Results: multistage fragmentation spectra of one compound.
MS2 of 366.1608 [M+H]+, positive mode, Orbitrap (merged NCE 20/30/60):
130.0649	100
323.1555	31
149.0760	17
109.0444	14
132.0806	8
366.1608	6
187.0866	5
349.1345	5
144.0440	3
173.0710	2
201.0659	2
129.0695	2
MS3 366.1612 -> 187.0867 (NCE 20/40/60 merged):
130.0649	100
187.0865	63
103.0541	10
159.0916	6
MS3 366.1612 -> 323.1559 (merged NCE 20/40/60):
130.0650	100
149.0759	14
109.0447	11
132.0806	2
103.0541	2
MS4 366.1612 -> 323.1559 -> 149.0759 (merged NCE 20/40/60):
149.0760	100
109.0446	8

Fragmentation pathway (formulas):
C21H21FN3O2+ -(C10H10FNO)-> C11H11N2O+
C21H21FN3O2+ -(CHNO)-> C20H20FN2O+ -(C10H10N2O)-> C10H10F+
Formula: C21H20FN3O2
Smiles: NC(=O)c1cn(CC(=O)N2CCCC2c2ccc(F)cc2)c2ccccc12
Name: 1-{2-[2-(4-fluorophenyl)pyrrolidin-1-yl]-2-oxoethyl}-1H-indole-3-carboxamide
